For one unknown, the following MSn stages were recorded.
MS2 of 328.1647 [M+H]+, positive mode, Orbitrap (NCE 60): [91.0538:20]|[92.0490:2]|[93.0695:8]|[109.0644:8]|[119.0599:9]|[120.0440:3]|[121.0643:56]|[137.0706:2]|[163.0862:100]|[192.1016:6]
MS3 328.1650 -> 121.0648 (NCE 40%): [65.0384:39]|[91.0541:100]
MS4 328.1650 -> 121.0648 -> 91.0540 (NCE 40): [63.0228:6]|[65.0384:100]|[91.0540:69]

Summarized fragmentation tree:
C18H22N3O3+ -(C10H13N3O2)-> C8H9O+ -(CH2O)-> C7H7+
Q: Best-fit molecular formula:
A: C18H21N3O3
Q: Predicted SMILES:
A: COc1ccccc1CC(=O)NCCn1nc(C2CC2)ccc1=O
